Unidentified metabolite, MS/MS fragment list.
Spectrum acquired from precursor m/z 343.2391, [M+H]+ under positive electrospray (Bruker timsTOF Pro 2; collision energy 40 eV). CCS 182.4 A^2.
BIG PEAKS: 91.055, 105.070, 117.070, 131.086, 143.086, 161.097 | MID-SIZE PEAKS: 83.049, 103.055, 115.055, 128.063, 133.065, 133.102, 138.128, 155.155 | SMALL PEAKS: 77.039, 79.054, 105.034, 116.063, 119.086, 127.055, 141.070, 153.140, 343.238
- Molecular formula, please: C21H30N2O2
- Report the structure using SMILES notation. O=C(N1CCC(C2CCNC2)CC1)C1(c2ccccc2)CCOCC1
